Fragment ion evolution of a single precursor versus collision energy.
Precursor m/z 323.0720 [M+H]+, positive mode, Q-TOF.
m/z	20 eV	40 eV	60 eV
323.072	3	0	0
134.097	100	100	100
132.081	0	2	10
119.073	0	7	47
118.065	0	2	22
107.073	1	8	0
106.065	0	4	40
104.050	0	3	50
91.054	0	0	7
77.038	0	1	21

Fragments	134.097 C9H12N+; 132.081 C9H10N+; 119.073 C8H9N+; 118.065 C8H8N+; 106.065 C7H8N+; 104.050 C7H6N+; 77.038 C6H5+
Formula	C16H16Cl2N2O
Smiles	c1c(Cl)ccc(NC(=O)C(C)N(C)c2ccccc2)c1Cl
